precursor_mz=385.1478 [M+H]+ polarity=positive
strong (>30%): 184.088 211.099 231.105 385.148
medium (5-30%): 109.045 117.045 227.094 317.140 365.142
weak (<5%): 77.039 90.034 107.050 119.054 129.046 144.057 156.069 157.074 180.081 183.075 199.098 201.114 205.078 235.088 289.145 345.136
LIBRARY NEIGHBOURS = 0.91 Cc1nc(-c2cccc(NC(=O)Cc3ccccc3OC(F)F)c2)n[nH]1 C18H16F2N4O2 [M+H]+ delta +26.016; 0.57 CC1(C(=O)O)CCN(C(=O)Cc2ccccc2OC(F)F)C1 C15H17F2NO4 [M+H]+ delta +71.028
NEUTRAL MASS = 384.1398
FORMULA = C20H18F2N4O2
PRECURSOR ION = C20H19F2N4O2+
FRAGMENTS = 365.142 C20H18FN4O2+; 156.069 C10H8N2+; 109.045 C7H6F+; 107.050 C7H7O+; 90.034 C6H4N+
GROUPS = amide, benzene ring
SMILES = O=C(Cc1ccccc1OC(F)F)Nc1cccc(-c2nc(C3CC3)n[nH]2)c1
NAME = N-[3-(3-cyclopropyl-1H-1,2,4-triazol-5-yl)phenyl]-2-[2-(difluoromethoxy)phenyl]acetamide
INSTRUMENT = Bruker timsTOF Pro 2
COLLISION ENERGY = stepped 20/40/60 eV
CCS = 197.3
